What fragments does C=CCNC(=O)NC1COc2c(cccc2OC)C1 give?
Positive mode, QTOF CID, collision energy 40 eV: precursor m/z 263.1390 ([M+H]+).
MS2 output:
strong (>30%): 137.061 [C8H9O2+] 103.055 [C8H7+]
medium (5-30%): 163.076 [C10H11O2+] 148.053 [C9H8O2+] 135.081 [C9H11O+] 131.050 [C9H7O+] 122.037 [C7H6O2+] 120.057 [C8H8O+] 109.066 [C7H9O+] 105.071 [C8H9+] 94.042 [C6H6O+] 91.055 [C7H7+] 79.055 [C6H7+] 77.039 [C6H5+]
weak (<5%): 165.077 148.075 [C9H10NO+] 147.045 [C9H7O2+] 107.050 [C7H7O+] 81.070 [C6H9+]
